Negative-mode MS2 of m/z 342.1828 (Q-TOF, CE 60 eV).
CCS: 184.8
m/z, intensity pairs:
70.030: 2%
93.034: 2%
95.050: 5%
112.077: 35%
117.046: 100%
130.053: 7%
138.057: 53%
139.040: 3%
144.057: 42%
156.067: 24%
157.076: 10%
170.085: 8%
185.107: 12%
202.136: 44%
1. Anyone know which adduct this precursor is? [M-H]-
2. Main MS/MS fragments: 202.136 C12H16N3-, 144.057 C8H6N3-, 138.057 C7H8NO2-, 117.046 C7H5N2-, 112.077 C6H10NO-
3. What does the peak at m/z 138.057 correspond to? C7H8NO2-
4. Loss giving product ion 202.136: C7H8O3
5. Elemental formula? C19H25N3O3
6. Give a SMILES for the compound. CCC(C)C(NC(=O)C1CCC(C(=O)O)C1)c1nc2ccccc2[nH]1
